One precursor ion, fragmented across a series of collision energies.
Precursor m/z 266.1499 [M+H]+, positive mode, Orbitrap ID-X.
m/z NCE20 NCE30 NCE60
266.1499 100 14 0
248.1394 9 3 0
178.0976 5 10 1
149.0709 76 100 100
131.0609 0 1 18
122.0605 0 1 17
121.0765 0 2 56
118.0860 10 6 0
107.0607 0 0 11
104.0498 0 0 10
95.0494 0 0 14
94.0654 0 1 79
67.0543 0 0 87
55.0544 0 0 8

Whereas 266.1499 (C13H20N3O3+) is the most intense fragment under gentle conditions, 149.0709 (C8H9N2O+) prevails under harsh ones.
{"fragments": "178.0976 C9H12N3O+, 149.0709 C8H9N2O+, 131.0609 C8H7N2+, 121.0765 C7H9N2+, 118.0860 C5H12NO2+, 107.0607 C6H7N2+, 94.0654 C6H8N+, 67.0543 C5H7+", "formula": "C13H19N3O3", "smiles": "CC(C)c1ncncc1C(=O)NCC(C)(C)C(=O)O"}
